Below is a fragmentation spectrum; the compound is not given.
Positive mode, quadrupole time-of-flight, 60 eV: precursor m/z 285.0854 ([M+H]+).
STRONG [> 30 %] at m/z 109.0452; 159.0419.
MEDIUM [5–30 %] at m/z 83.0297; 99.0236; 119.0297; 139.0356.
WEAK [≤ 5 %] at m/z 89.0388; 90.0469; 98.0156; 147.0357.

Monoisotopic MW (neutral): 284.0773. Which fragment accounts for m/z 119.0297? C8H4F+. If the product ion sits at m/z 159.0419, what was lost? C5H6N2O2. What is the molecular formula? C13H11F3N2O2. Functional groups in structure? amide, benzene ring, trifluoromethyl. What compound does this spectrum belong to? 2-methyl-N-{[4-(trifluoromethyl)phenyl]methyl}-1,3-oxazole-4-carboxamide. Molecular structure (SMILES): Cc1nc(C(=O)NCc2ccc(C(F)(F)F)cc2)co1.
